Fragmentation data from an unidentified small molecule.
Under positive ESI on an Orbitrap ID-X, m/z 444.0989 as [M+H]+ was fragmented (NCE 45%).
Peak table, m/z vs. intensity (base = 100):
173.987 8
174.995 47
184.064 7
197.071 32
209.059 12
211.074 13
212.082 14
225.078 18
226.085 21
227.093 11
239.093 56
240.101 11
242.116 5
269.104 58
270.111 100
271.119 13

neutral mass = 443.0916
precursor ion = C21H20Cl2N5O2+
formula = C21H19Cl2N5O2
rdbe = 14
class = Benzopyrazoles / Indazoles
smiles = CC(Oc1ccc2[nH]nc(C=Cc3cnn(CCO)c3)c2c1)c1c(Cl)cncc1Cl
